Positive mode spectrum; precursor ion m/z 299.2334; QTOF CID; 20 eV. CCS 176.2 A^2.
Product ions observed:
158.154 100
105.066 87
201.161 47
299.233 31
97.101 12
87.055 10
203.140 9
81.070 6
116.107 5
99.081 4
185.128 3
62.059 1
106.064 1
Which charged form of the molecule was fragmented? [M+H]+. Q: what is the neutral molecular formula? C16H30N2O3. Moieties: alcohol; urea. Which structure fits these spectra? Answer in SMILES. CC1CCCCC1OCCNC(=O)NC(C)(CO)C1CC1.
